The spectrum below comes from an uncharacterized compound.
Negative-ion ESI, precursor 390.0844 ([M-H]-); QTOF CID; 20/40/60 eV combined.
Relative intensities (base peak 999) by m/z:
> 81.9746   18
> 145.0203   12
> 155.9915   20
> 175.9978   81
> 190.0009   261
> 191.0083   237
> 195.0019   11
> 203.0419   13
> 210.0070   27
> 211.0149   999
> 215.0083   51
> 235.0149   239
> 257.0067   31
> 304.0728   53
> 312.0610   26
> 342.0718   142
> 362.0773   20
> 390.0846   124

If [M-H]- is correct, the neutral compound is 390.0844 + 1.0073 = 391.0917 Da.
Within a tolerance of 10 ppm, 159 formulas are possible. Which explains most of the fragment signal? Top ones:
C19H13N5O5 0.0 ppm, 99%
C17H15F2N5O2S +0.6 ppm, 99%
C18H19FN3O2PS -0.7 ppm, 99%
C14H14ClN9O3 +2.2 ppm, 99%
C13H14N9O4P +2.7 ppm, 99%
NOTE: C17H15F2N5O2S and C19H13N5O5 tie on coverage -> reporting C17H15F2N5O2S (+0.6 ppm, RDBE 12)
Interpretation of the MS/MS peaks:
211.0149 C9H5F2N2S-, loss of C8H9N3O2
191.0083 C9H4FN2S-, loss of C8H10FN3O2
175.9978 C9H3FNS-, loss of C8H11FN4O2
Give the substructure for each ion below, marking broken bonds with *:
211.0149 *Nc1nc(-c2cc(F)ccc2F)cs1
The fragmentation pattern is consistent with CC1(Cn2cc(C(=O)Nc3nc(-c4cc(F)ccc4F)cs3)nn2)COC1, formula C17H15F2N5O2S.
